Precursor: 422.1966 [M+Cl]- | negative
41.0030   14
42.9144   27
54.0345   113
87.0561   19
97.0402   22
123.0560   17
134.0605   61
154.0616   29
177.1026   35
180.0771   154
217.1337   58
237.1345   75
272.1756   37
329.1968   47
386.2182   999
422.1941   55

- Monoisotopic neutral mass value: 387.2270
- Composition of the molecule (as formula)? C20H29N5O3
- Chemical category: Organoheterocyclic compounds > Diazinanes > Piperazines
- Known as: urapidil
- In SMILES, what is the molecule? COc1ccccc1N1CCN(CCCNc2cc(=O)n(C)c(=O)n2C)CC1
- MS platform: Orbitrap ID-X, MSn scans merged into one pseudo-MS2
- Collision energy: NCE 15/20/40/60 merged
